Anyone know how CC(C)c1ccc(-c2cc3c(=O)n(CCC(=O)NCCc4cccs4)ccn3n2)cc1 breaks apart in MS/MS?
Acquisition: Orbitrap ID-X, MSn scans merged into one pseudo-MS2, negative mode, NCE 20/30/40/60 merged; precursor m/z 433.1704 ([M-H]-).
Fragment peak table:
{"Mz": [79.030,97.041,105.033,133.028,236.083,237.091,252.114],
 "y": [3,6,4,6,63,16,100],
 "annotation": ["","","C5H3N3-","C6H3N3O-","C14H10N3O-","","C15H14N3O-"]}
